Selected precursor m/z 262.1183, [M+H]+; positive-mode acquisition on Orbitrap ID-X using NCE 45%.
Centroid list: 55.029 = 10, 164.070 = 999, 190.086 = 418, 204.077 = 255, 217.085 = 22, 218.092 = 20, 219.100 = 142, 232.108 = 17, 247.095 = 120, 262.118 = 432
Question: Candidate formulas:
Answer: C13H15N3O3 (-1.2 ppm), C9H19F3NO2P (+1.8 ppm), C8H16ClN7O (+2.1 ppm), C8H18F3N3OS (-4.8 ppm); 8 CHNOPSFCl formulas within 5 ppm
Question: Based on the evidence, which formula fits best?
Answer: C13H15N3O3
Question: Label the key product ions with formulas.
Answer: 247.095 C12H13N3O3+; 219.100 C11H13N3O2+; 204.077 C10H10N3O2+
Question: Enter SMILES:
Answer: COc1cc(OC)cc(-c2nnc3n2CCOC3)c1
